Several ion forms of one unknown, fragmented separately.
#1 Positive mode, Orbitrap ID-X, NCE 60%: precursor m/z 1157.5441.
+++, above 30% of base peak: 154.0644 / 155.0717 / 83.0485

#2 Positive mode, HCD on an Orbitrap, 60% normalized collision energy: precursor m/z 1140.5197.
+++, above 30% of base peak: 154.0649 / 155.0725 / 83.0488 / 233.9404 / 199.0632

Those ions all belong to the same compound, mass 1139.5103 from 1157.5441 as [M+NH4]+; 1139.5124 from 1140.5197 as [M+H]+.
FORMULA: C20H14I6N2O6
FRAGMENTS: from the [M+NH4]+ precursor, 83.0485 C5H7O+
CLASS: Benzoic acids and derivatives
SMILES: O=C(CCCCC(=O)Nc1c(I)cc(I)c(C(=O)O)c1I)Nc1c(I)cc(I)c(C(=O)O)c1I
NAME: Iodipamide
